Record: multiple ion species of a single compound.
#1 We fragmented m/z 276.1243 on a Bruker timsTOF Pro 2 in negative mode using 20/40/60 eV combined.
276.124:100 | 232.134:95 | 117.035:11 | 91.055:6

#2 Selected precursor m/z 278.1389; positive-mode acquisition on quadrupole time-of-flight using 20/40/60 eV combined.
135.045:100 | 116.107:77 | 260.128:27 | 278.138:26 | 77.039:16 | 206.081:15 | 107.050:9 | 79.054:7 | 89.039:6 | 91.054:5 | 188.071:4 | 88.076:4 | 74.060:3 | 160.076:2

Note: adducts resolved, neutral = 277.1316 from 276.1243 as [M-H]-; 277.1316 from 278.1389 as [M+H]+.
{"formula": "C15H19NO4", "fragments": "from the [M+H]+ precursor, 260.128 C15H18NO3+, 206.081 C11H12NO3+, 135.045 C8H7O2+, 116.107 C6H14NO+, 77.039 C6H5+", "name": "3-[2-(5-methyl-1,4-oxazepan-4-yl)-2-oxoethyl]benzoic acid", "smiles": "CC1CCOCCN1C(=O)Cc1cccc(C(=O)O)c1"}
